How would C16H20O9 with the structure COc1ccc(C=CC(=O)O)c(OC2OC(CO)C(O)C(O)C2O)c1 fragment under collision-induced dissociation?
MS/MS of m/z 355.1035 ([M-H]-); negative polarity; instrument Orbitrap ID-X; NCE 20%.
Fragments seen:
BEGIN PEAKS
	355.102[26]
	193.050[999]
	149.061[274]
	119.035[29]
	101.024[45]
	89.024[50]
	71.013[30]
	59.013[51]
END PEAKS
